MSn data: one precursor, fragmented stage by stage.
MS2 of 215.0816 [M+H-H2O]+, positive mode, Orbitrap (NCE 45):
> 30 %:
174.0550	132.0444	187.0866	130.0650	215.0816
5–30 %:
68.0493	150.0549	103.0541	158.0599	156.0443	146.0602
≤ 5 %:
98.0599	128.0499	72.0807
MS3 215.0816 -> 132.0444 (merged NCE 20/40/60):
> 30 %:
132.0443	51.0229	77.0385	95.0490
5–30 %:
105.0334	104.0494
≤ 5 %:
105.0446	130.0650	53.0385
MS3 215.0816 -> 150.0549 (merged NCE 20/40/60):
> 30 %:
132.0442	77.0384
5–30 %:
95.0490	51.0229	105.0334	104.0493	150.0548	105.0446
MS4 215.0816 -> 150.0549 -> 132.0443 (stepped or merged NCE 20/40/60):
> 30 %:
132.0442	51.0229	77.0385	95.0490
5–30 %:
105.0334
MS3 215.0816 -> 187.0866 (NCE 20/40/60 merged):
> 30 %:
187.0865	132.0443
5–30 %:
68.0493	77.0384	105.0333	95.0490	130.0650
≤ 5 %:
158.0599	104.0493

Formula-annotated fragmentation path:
C12H11N2O2+ -(CO)-> C11H11N2O+
Assigned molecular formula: C12H12N2O3
Q: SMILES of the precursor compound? Cn1c(CCC(=O)O)nc2ccccc2c1=O
